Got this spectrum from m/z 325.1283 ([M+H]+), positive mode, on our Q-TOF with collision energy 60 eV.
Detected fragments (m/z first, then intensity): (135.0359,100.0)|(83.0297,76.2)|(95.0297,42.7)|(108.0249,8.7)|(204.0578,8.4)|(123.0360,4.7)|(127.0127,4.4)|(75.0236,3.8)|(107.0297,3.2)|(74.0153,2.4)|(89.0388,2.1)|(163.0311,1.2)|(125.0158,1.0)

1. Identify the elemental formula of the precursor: C15H16F3N4O+
2. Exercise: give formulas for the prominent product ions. 204.0578 C10H7FN3O+, 108.0249 C6H3FN+, 95.0297 C6H4F+, 83.0297 C5H4F+
3. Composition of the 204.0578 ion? C10H7FN3O+
4. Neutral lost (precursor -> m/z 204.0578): C5H9F2N
5. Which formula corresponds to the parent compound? C15H15F3N4O
6. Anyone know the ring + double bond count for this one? 9
7. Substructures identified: amide, benzene ring, aryl fluoride
8. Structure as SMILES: C1CC1N(CC(F)F)C(=O)c1nc(C)n(-c2ccc(F)cc2)n1
